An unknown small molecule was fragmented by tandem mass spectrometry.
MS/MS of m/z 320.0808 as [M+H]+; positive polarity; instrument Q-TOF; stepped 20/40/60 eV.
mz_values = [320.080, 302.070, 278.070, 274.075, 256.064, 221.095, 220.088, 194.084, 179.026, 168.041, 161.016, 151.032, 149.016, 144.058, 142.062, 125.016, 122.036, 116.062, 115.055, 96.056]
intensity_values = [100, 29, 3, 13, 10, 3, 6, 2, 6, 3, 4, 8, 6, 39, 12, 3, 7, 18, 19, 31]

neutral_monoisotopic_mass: 319.0724. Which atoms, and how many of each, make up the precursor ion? C15H15ClN3O3+. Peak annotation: 302.070 C15H13ClN3O2+, 274.075 C14H13ClN3O+, 116.062 C9H8+, 115.055 C9H7+, 96.056 C4H6N3+. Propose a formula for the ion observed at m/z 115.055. C9H7+. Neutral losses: H2O (water) to 302.070, CH2O2 (formic acid (or H2O + CO)) to 274.075. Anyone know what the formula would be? C15H14ClN3O3. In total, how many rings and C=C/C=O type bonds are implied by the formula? 10. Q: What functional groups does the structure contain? carboxylic acid; amide; benzene ring; pyrazole; aryl chloride. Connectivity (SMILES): O=C(O)Cn1ccc(NC(=O)C2CC2c2ccccc2Cl)n1.
